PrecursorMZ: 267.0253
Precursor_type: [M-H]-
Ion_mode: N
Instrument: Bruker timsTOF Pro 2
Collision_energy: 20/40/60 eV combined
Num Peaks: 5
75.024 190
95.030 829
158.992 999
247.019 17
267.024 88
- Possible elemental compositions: C11H6F6O (+1.1 ppm), C11H9FN2O3S (+2.9 ppm), C10H14ClFO3S (-3.9 ppm), C14H8N2O2S (+7.2 ppm), C10H12Cl2F2N2 (-7.4 ppm); 48 CHNOPSFCl formulas within 10 ppm
- What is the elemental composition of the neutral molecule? C11H9FN2O3S
- Structure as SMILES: O=S(=O)(Nc1cccnc1O)c1ccccc1F
